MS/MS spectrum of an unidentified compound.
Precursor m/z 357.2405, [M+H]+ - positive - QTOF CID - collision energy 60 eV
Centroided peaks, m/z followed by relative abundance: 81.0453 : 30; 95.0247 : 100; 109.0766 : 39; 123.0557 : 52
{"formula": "C19H28N6O", "smiles": "N(Cc1nccn1CC)(C(=O)c1cnn(CC)c1)C1CC12CCNCC2"}
